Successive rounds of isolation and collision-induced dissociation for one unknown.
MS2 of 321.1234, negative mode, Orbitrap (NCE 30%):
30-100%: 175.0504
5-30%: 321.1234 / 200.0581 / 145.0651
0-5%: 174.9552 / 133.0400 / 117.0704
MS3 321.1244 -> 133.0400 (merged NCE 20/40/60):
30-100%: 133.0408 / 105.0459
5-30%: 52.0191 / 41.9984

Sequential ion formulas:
C19H17N2O3- -(C12H12O2)-> C7H5N2O-
{"adduct": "[M-H]-", "formula": "C19H18N2O3", "smiles": "CC(=O)Nc1ccc(NC(=O)c2oc3ccc(C)cc3c2C)cc1"}
